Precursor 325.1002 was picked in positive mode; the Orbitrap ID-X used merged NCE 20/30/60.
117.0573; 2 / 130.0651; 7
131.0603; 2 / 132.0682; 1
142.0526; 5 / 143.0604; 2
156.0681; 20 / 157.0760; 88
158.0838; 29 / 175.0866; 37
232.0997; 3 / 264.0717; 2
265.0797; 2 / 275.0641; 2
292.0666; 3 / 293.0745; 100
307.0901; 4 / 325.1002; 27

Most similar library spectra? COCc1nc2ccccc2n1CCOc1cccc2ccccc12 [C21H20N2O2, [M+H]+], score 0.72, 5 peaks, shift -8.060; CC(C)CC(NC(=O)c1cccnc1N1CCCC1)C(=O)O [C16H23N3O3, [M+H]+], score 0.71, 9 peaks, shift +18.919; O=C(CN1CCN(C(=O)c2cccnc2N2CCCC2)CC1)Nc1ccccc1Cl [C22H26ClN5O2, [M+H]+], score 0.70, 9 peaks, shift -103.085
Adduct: [M+H]+
Formula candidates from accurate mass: C18H16N2O2S (-1.0 ppm), C18H13F5 (-2.5 ppm), C11H16N8S2 (-3.1 ppm); 37 CHNOPSFCl formulas within 5 ppm
Elemental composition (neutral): C18H16N2O2S
Any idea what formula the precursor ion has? C18H17N2O2S+
Main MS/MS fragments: 293.0745 C17H13N2OS+; 158.0838 C10H10N2+; 157.0760 C10H9N2+; 156.0681 C10H8N2+; 142.0526 C9H6N2+
Structure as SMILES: COC(=O)c1ccccc1SCc1nc2ccccc2nc1C
